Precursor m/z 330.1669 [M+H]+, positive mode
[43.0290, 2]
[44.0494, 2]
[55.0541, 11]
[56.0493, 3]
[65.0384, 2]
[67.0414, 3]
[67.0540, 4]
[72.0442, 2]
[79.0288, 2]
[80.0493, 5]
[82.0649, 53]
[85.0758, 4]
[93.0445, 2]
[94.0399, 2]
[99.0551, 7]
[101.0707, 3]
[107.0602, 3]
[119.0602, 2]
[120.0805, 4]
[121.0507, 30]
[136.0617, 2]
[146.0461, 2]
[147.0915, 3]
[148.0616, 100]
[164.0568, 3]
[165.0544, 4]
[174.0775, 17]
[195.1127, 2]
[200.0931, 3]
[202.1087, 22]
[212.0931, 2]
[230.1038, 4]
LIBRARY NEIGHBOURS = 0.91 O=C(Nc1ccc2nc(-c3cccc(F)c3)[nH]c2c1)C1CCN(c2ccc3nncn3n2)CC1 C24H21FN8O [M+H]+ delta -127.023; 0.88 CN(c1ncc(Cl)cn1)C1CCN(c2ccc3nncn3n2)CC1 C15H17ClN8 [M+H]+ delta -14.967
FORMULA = C15H19N7O2
FRAGMENTS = 202.1087 C10H12N5+; 174.0775 C8H8N5+; 148.0616 C6H6N5+; 121.0507 C5H5N4+; 99.0551 C4H7N2O+; 82.0649 C5H8N+; 80.0493 C5H6N+; 55.0541 C4H7+
SMILES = O=C1CN(C(=O)C2CCN(c3ccc4nncn4n3)CC2)CCN1
INSTRUMENT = Orbitrap ID-X
COLLISION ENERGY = 60% (normalized)
